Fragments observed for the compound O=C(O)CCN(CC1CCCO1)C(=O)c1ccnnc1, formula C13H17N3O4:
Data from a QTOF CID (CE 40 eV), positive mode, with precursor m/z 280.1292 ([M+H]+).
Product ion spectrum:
(67.0546,12) (C5H7+)
(70.0644,9) (C4H8N+)
(71.0495,7) (C4H7O+)
(80.0362,10)
(80.0495,10) (C5H6N+)
(81.0453,40) (C4H5N2+)
(82.0290,22) (C4H4NO+)
(84.0445,8) (C4H6NO+)
(84.0804,10) (C5H10N+)
(96.0821,32) (C6H10N+)
(99.0689,11) (C5H9NO+)
(107.0249,40) (C5H3N2O+)
(107.0601,35)
(109.0405,97) (C5H5N2O+)
(112.0766,100) (C6H10NO+)
(114.0909,8) (C6H12NO+)
(125.0354,22)
(136.0518,36) (C6H6N3O+)
(172.0968,8) (C8H14NO3+)
(220.1066,20)
Ion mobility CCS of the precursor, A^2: 163.8
